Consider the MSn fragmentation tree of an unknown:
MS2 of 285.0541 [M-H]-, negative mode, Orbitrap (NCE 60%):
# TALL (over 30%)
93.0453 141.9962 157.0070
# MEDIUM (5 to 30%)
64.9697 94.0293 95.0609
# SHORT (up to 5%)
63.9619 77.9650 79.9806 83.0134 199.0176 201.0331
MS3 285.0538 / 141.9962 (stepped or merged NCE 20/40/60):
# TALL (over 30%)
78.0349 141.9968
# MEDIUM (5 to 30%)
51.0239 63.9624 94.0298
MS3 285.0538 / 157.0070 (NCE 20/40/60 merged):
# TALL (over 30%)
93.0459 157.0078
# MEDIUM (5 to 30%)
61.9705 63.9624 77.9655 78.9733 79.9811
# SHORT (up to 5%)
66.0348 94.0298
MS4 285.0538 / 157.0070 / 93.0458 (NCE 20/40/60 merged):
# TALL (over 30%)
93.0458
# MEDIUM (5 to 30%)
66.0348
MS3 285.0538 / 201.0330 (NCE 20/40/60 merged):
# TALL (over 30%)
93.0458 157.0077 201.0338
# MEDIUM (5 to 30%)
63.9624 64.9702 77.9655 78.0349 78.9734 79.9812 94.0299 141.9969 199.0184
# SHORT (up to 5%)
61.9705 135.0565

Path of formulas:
C11H13N2O5S-, minus C6H9NO3 gives C5H4NO2S-
C11H13N2O5S-, minus C6H8O3 gives C5H5N2O2S-
C11H13N2O5S-, minus C4H4O2 gives C7H9N2O3S-
- Candidate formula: C11H14N2O5S
- Structure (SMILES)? O=C(O)CC1CN(S(=O)(=O)c2cccnc2)CCO1
